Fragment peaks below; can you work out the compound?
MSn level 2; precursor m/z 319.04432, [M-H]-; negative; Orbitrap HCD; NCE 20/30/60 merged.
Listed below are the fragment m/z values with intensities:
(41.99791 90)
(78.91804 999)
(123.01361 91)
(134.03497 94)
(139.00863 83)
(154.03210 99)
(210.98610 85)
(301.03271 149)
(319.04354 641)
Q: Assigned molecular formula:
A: C15H17BrN2O
Q: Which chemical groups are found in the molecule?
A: amide, benzene ring, aryl bromide
Q: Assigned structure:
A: CC(=NNC(=O)C1CC12CCC2)c1ccc(Br)cc1
